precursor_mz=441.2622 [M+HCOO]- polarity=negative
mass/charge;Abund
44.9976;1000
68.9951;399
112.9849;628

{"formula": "C22H32N6O", "smiles": "CCNc1cc(N2CCCC(CCC(=O)N(C)CCc3ccccn3)C2)ncn1", "name": "3-{1-[6-(ETHYLAMINO)PYRIMIDIN-4-YL]PIPERIDIN-3-YL}-N-METHYL-N-[2-(PYRIDIN-2-YL)ETHYL]PROPANAMIDE", "instrument": "Orbitrap ID-X", "collision_energy": "stepped or merged NCE 15/20/60"}
